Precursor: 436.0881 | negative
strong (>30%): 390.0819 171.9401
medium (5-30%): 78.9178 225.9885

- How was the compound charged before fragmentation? [M+HCOO]-
- Which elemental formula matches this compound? C18H22BrN3O2
- Determine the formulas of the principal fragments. 390.0819 C18H21BrN3O2-, 171.9401 C5H3BrNO-, 78.9178 Br-
- Can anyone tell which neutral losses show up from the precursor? CH2O2 (formic acid from the adduct) to 390.0819
- Any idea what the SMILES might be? C1CC(C#N)CCC1CNC(=O)c1cc(Br)cnc1OCC1CC1
- Identify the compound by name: 5-bromo-N-[(4-cyanocyclohexyl)methyl]-2-(cyclopropylmethoxy)pyridine-3-carboxamide
- Instrument: Bruker timsTOF Pro 2
- Collision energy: stepped 20/40/60 eV
- Collision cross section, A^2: 209.5
